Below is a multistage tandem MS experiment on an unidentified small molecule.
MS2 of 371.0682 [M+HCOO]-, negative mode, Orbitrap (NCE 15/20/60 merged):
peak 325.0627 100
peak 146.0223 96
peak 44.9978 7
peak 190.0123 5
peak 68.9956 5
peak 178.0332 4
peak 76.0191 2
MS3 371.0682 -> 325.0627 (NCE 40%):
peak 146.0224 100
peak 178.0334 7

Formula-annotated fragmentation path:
C16H14F3N2O3S- -(CH2O2)-> C15H12F3N2OS-
Formula: C15H13F3N2OS
Smiles: O=C(NCC1(c2ccsc2)CC1)c1ccc(C(F)(F)F)nc1
